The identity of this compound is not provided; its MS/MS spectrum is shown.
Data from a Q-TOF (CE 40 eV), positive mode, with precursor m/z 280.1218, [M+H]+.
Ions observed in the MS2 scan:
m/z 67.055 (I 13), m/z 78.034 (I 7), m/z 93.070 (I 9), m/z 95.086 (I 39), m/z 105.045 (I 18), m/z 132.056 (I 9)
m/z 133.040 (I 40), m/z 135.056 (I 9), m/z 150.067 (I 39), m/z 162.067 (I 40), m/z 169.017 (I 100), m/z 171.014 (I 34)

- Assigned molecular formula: C14H18ClN3O
- Translate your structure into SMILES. Cc1c(Cl)cncc1NC(=O)N1CC2CCCCC21
- Annotated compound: rac-(1R,6R)-N-(5-chloro-4-methylpyridin-3-yl)-7-azabicyclo[4.2.0]octane-7-carboxamide
